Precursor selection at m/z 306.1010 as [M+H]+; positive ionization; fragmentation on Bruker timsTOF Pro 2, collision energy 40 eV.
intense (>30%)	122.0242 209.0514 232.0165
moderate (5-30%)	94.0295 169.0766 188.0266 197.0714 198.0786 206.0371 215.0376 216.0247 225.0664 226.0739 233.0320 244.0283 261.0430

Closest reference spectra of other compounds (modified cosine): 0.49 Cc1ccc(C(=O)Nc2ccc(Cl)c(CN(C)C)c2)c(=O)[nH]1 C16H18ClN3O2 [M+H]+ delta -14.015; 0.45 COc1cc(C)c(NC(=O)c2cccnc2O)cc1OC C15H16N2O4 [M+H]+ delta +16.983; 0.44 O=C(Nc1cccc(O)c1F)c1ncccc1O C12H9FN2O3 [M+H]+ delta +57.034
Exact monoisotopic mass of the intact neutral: 305.0931
Assigned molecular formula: C15H16ClN3O2
Major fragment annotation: 232.0165 C12H7ClNO2+; 215.0376 C12H8ClN2+; 197.0714 C12H9N2O+; 122.0242 C6H4NO2+; 94.0295 C5H4NO+
State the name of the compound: N-{4-chloro-3-[(dimethylamino)methyl]phenyl}-2-oxo-1,2-dihydropyridine-4-carboxamide
Top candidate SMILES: CN(C)Cc1cc(NC(=O)c2cc[nH]c(=O)c2)ccc1Cl
